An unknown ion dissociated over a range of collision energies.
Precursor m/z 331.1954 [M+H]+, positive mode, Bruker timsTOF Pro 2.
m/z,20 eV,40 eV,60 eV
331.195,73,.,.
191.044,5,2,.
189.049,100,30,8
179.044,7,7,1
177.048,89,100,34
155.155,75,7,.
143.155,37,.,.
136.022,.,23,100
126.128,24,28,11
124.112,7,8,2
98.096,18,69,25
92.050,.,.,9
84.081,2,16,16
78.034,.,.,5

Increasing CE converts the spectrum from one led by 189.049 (C10H9N2S+) to one led by 136.022 (C7H6NS+).
Question: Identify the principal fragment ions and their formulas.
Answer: 189.049 C10H9N2S+; 177.048 C9H9N2S+; 155.155 C9H19N2+; 143.155 C8H19N2+; 136.022 C7H6NS+; 126.128 C8H16N+; 98.096 C6H12N+; 84.081 C5H10N+
Question: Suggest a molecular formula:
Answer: C18H26N4S
Question: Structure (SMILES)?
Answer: N1(C(C)C)CCC(NCCc2nc(-c3ccccn3)cs2)CC1
